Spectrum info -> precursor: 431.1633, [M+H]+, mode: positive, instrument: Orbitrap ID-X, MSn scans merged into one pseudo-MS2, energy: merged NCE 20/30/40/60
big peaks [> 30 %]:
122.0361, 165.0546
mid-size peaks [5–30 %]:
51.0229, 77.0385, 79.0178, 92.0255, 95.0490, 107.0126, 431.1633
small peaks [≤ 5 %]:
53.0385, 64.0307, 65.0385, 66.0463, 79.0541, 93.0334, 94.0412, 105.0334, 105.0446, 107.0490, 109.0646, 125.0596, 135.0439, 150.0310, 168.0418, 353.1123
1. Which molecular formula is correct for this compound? C22H26N2O5S
2. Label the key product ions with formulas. 165.0546 C9H9O3+, 150.0310 C8H6O3+, 135.0439 C8H7O2+, 122.0361 C7H6O2+, 95.0490 C6H7O+, 92.0255 C6H4O+, 77.0385 C6H5+, 51.0229 C4H3+
3. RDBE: 11
4. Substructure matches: amide, methoxy, sulfonamide, benzene ring
5. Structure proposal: c1(OC)cc(OC)ccc1C(=O)N1CCc2cc(S(=O)(=O)NC3CCCC3)ccc21
